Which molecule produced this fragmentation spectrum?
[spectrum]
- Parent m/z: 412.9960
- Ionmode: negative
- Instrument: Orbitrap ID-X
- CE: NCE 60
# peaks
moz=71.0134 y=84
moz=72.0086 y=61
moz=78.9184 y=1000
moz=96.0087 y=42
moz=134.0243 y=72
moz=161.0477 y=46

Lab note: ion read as [M-H]-, so M = 412.9960 + 1.0073 = 414.0033 Da.
Allowing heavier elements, C16H13BrF2N2O4 fits at +1.5 ppm (RDBE 10).
Annotated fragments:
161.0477 C9H7NO2-, loss of C7H5BrF2NO2
134.0243 C7H4NO2-, loss of C9H8BrF2NO2
78.9184 Br-, loss of C16H12F2N2O4; bromide
72.0086 C2H2NO2-, loss of C14H10BrF2NO2
71.0134 C3H3O2-, loss of C13H9BrF2N2O2
Fragment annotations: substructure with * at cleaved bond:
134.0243 *Oc1ccc(NC(*)=O)cc1
72.0086 *C(N)C(=O)O
71.0134 *CC(*)C(=O)O
The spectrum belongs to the C16H13BrF2N2O4 compound c1cc(NC(=O)CC(N)C(=O)O)ccc1Oc1cc(F)c(F)cc1Br.
